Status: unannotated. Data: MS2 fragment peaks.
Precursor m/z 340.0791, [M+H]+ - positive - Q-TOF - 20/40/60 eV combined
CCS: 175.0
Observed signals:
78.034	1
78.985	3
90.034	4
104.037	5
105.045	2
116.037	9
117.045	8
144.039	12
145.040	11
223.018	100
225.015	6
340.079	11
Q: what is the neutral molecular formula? C14H17N3O3S2. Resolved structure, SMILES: S(C)(=O)(=O)c1nc(C(=O)N2CCCSCC2)c2ccccn12.
